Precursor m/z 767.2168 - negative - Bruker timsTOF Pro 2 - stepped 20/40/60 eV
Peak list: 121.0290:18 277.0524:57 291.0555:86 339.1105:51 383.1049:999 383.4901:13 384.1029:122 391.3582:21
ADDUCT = [2M-H]-
FORMULA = C23H16N2O4
GROUPS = lactam; phenol; benzene ring; pyridine
SMILES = c1cncc(CN2C(=O)c3oc4ccccc4c(=O)c3C2c2ccc(O)cc2)c1
